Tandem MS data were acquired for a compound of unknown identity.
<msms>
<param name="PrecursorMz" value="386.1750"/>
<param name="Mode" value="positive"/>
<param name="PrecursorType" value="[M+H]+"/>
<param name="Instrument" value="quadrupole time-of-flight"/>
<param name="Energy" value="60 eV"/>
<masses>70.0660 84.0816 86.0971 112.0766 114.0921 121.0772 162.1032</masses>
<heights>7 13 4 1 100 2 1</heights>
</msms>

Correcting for [M+H]+, the parent compound comes out at 386.1750 - 1.0073 = 385.1677 Da.
Formula: C20H24ClN5O, +2.0 ppm, RDBE 11 (one of 82 candidates at 10 ppm).
With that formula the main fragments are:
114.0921 C6H12NO+, loss of C14H13ClN4
86.0971 C5H12N+, loss of C15H13ClN4O
84.0816 C5H10N+, loss of C15H15ClN4O
70.0660 C4H8N+, loss of C16H17ClN4O
Q: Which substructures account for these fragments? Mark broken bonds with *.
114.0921 *CCN1CCOCC1
Compound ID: 2-(4-chlorophenyl)-3,5-dimethyl-N-[2-(morpholin-4-yl)ethyl]pyrazolo[1,5-a]pyrimidin-7-amine; molecular formula C20H24ClN5O; SMILES N(CCN1CCOCC1)c1cc(C)nc2c(C)c(-c3ccc(Cl)cc3)nn12
